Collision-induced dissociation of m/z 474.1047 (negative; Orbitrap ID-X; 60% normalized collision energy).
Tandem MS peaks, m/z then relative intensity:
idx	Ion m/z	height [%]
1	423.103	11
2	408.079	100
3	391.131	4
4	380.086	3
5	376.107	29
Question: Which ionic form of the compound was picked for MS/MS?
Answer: [M+Cl]-
Question: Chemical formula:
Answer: C26H21N3O2S
Question: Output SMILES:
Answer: COc1ccc2cc(-c3nc(-c4ccc([S+](C)[O-])cc4)[nH]c3-c3ccncc3)ccc2c1
